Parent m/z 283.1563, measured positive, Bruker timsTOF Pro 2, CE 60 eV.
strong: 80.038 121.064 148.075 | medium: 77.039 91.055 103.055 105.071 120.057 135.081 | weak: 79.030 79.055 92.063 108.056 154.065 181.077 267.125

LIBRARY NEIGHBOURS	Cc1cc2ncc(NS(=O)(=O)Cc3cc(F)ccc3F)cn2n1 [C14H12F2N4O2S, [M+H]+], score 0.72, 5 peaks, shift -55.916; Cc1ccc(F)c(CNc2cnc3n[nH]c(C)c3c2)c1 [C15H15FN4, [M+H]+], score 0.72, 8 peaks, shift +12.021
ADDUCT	[M+H]+
FORMULA	C16H18N4O
FRAGMENTS	148.075 C9H10NO+; 135.081 C9H11O+; 121.064 C8H9O+; 120.057 C6H6N3+; 105.071 C8H9+; 103.055 C8H7+; 91.055 C7H7+; 77.039 C6H5+
DIAGNOSTIC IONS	91.055 = benzyl/tropylium; 77.039 = phenyl
RDBE	10
GROUPS	methoxy, benzene ring, pyridine
SMILES	COc1cc(CNc2ccc3nc(C)nn3c2)ccc1C
